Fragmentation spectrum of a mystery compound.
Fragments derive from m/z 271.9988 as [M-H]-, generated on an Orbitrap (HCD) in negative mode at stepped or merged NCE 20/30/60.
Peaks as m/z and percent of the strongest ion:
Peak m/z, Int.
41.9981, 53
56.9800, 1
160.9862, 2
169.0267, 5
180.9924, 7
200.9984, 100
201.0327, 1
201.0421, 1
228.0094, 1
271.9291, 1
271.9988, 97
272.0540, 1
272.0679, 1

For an [M-H]- ion, the uncharged species has mass 271.9988 + 1.0073 = 273.0061 Da.
Accurate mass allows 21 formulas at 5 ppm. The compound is C11H6F3NO2S (-3.9 ppm, 8 rings plus double bonds).
With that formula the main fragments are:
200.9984 C9H4F3S-, loss of C2HNO2
180.9924 C9H3F2S-, loss of C2H2FNO2
169.0267 C9H4F3-, loss of C2HNO2S
41.9981 CNO-, loss of C10H5F3OS; cyanate
Each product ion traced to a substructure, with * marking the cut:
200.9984 *SC(*)=Cc1cccc(C(F)(F)F)c1
169.0267 *C(*)=Cc1cccc(C(F)(F)F)c1
Annotated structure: TCS-PIM-1-4a (C11H6F3NO2S), O=C1NC(=O)C(=Cc2cccc(C(F)(F)F)c2)S1
Is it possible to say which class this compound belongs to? Benzene and substituted derivatives / Trifluoromethylbenzenes
